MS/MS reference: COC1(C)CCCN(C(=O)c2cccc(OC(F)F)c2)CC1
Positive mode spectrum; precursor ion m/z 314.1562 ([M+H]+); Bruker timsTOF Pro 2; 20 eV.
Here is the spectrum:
High at m/z 282.1308.
Mid at m/z 95.0860, 171.0259.
Low at m/z 200.0524.
Ion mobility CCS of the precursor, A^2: 167.9
